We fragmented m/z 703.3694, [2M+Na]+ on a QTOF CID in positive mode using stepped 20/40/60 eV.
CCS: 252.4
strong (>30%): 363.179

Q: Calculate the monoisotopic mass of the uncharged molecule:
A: 340.1899
Q: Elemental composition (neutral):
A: C19H24N4O2
Q: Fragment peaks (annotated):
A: 363.179 C19H24N4NaO2+
